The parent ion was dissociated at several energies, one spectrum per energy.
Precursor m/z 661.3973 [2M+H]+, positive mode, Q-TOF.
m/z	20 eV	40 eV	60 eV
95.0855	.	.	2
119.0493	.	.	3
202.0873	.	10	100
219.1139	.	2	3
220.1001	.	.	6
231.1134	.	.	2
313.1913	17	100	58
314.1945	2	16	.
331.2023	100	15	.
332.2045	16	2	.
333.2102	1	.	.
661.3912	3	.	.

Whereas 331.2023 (C19H27N2O3+) is the most intense fragment under gentle conditions, 202.0873 (C12H12NO2+) prevails under harsh ones.
formula	C19H26N2O3
smiles	CC1(O)CCCN(C(=O)c2cccc(CN3CCCC3=O)c2)CC1
name	1-{[3-(4-hydroxy-4-methylazepane-1-carbonyl)phenyl]methyl}pyrrolidin-2-one
